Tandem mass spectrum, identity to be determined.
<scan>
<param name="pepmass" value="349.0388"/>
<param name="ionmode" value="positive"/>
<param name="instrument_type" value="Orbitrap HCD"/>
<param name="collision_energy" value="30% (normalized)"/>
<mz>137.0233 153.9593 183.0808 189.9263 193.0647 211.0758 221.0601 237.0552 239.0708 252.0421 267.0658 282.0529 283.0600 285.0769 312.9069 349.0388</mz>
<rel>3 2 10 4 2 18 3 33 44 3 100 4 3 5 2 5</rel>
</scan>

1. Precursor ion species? [M+H]+
2. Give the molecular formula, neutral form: C16H12O7S
3. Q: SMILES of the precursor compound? COc1ccc(-c2coc3cc(O)ccc3c2=O)cc1S(=O)(=O)O
